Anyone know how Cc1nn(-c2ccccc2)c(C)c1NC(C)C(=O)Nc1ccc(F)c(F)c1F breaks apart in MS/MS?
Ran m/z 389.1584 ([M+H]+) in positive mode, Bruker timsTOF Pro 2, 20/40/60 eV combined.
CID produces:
77.039:9
102.047:6
104.050:10
118.066:24
121.077:6
129.060:7
130.066:4
131.065:3
144.080:3
145.077:20
146.084:11
169.077:5
170.085:7
171.092:9
172.096:7
186.103:17
187.111:48
197.108:8
214.134:40
389.160:100
